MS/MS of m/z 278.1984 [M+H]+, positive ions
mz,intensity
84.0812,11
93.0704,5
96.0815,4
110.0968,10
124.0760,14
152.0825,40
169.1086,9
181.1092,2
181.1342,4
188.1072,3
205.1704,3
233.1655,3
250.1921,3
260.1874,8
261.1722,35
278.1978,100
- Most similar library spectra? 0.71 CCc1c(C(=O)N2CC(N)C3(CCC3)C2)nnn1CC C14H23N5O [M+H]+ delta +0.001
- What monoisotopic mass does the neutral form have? 277.1903
- Deduce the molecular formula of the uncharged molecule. C14H23N5O
- Compound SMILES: CCc1c(C(=O)NC2CC(N)C23CCC3)nnn1CC
- Instrument: Bruker timsTOF Pro 2
- Which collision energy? 20 eV
- CCS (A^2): 170.4
